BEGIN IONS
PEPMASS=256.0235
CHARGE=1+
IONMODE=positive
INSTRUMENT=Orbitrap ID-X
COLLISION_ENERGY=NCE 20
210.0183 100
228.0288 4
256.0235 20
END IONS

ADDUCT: [M+H]+
CANDIDATE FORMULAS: C11H7F2NO2S (-1.3 ppm), C7H6N5O4P (+1.9 ppm), C9HF4N5 (-2.3 ppm); 10 CHNOPSFCl formulas within 5 ppm
FORMULA: C11H7F2NO2S
FRAGMENTS: 228.0288 C10H8F2NOS+; 210.0183 C10H6F2NS+
NEUTRAL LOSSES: CO (carbon monoxide) to 228.0288, CH2O2 (formic acid (or H2O + CO)) to 210.0183
NAME: 2-[2-(3,4-difluorophenyl)-1,3-thiazol-4-yl]acetic acid
SMILES: O=C(O)Cc1csc(-c2ccc(F)c(F)c2)n1
